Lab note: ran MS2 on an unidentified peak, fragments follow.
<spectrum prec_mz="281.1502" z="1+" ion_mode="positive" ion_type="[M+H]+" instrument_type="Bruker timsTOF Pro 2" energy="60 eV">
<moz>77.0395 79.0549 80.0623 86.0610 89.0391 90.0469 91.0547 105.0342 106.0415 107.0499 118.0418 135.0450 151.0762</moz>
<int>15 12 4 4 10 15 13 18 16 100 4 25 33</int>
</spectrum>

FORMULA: C14H20N2O4
SMILES: COc1ccc(CNC(=O)C2CC(O)CN2)cc1OC
NAME: N-[(3,4-dimethoxyphenyl)methyl]-4-hydroxypyrrolidine-2-carboxamide
